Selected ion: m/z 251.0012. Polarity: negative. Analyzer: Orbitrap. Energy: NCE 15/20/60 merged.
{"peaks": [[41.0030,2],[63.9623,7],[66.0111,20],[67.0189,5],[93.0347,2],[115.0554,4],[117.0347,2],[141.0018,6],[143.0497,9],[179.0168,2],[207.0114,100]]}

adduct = [M-H]-
formula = C11H8O5S
precursor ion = C11H7O5S-
fragments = 207.0114 C10H7O3S-; 141.0018 C6H5O2S-; 67.0189 C4H3O-; 66.0111 C4H2O-; 63.9623 O2S-
smiles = O=C(O)c1ccoc1S(=O)(=O)c1ccccc1
